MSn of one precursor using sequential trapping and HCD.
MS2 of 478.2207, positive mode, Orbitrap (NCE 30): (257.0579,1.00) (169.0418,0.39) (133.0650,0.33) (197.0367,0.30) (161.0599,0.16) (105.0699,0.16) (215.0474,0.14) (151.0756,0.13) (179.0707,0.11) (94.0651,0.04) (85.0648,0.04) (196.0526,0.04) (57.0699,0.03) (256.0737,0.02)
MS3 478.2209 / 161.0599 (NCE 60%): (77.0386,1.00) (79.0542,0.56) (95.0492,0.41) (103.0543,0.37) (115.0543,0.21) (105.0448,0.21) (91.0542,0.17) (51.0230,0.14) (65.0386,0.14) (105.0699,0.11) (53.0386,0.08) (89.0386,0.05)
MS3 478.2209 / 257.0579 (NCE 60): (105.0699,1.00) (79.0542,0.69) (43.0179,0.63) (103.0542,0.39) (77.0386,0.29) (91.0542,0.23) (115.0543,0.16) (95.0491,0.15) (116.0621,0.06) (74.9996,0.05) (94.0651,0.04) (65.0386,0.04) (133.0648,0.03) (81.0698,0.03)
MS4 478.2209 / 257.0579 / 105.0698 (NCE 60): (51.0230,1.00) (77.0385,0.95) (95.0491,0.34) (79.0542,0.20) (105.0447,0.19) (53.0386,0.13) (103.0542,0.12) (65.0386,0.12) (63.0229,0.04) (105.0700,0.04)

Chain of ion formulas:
C22H37ClNO8+, minus C12H28ClNO6 gives C10H9O2+
C22H37ClNO8+, minus C10H23NO4 gives C12H14ClO4+, minus C4H5ClO4 gives C8H9+
Q: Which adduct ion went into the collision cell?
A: [M+NH4]+
Q: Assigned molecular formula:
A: C22H33ClO8
Q: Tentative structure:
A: C1(OC(C)=O)CC2C(COC(=O)CC(C)C)=COC(OC(=O)CC(C)C)C2C1(O)CCl
Q: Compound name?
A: Chlorovaltrate K
